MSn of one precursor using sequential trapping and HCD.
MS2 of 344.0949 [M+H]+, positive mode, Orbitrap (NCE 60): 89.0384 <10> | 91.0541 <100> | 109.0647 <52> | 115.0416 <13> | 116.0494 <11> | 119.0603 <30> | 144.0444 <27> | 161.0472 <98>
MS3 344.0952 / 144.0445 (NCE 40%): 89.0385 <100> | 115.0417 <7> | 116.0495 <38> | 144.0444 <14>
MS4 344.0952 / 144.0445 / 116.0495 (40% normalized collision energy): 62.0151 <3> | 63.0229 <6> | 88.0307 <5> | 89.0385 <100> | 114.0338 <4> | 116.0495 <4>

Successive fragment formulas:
C18H18NO4S+, minus C9H12O3S gives C9H6NO+, minus CO gives C8H6N+
1. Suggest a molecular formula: C18H17NO4S
2. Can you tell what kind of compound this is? Indolecarboxylic acids and derivatives
3. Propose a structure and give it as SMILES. CCOC(=O)c1cc2ccccc2n1S(=O)(=O)c1ccc(C)cc1
4. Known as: NOD-IN-1
